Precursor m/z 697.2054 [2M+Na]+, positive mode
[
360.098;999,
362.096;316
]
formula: C17H20ClNO4
instrument: Bruker timsTOF Pro 2
collision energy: 20 eV
ccs: 252.9
